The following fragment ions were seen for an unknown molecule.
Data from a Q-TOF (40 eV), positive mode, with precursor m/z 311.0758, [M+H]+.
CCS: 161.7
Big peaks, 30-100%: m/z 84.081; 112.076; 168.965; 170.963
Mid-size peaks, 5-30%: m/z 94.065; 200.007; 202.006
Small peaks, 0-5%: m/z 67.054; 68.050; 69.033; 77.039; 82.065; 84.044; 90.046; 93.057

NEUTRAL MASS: 310.0681
PRECURSOR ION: C14H20BrN2O+
FRAGMENTS: 200.007 C8H11BrN+; 168.965 C7H6Br+; 112.076 C6H10NO+; 94.065 C6H8N+; 84.081 C5H10N+; 77.039 C6H5+; 68.050 C4H6N+
DIAGNOSTIC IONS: 84.081 = tetrahydropyridinium (piperidine type), 77.039 = phenyl
FORMULA: C14H19BrN2O
RDBE: 6
GROUPS: amide, secondary amine, benzene ring, piperidine, aryl bromide
SMILES: CN(Cc1ccccc1Br)C(=O)C1CCNCC1
NAME: N-[(2-bromophenyl)methyl]-N-methylpiperidine-4-carboxamide
